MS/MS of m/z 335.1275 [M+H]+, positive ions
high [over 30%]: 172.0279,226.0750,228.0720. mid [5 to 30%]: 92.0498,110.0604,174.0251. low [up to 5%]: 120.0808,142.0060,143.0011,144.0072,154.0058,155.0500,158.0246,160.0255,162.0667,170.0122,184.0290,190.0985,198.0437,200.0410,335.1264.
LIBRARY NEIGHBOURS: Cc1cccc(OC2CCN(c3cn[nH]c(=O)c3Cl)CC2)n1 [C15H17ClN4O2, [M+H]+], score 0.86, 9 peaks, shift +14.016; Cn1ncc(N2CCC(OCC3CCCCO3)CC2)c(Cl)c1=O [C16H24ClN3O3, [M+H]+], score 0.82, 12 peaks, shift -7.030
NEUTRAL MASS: 334.1197
FORMULA: C16H19ClN4O2
FRAGMENTS: 226.0750 C10H13ClN3O+, 172.0279 C6H7ClN3O+, 170.0122 C6H5ClN3O+, 110.0604 C6H8NO+, 92.0498 C6H6N+
GROUPS: pyridine, piperidine, aryl chloride
SMILES: c1ccc(OC2CCN(c3cnn(C)c(=O)c3Cl)CC2)nc1C
INSTRUMENT: Bruker timsTOF Pro 2
COLLISION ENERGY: 20/40/60 eV combined
CCS: 178.4
